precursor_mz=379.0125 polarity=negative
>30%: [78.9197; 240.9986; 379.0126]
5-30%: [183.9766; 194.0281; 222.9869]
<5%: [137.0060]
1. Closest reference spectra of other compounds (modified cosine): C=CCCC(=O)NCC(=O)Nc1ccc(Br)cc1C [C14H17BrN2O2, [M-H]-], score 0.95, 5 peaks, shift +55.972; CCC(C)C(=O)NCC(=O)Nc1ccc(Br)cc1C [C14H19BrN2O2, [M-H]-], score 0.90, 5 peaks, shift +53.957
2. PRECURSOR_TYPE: [M-H]-
3. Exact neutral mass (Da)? 380.0194
4. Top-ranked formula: C16H17BrN2O2S
5. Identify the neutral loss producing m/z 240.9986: C7H6OS
6. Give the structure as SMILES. Cc1cc(Br)ccc1NC(=O)CNC(=O)CCc1ccsc1
7. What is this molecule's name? N-{[(4-bromo-2-methylphenyl)carbamoyl]methyl}-3-(thiophen-3-yl)propanamide
8. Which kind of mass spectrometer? Bruker timsTOF Pro 2
9. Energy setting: 20/40/60 eV combined
10. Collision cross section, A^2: 187.5
